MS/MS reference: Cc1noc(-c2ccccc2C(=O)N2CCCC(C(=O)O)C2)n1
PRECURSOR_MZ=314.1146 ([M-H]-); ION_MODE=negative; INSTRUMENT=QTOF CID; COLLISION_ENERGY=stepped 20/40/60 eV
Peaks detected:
314.116 <88>
270.125 <100>
159.056 <54>
141.045 <2>
118.030 <8>
CCS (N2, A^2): 176.8
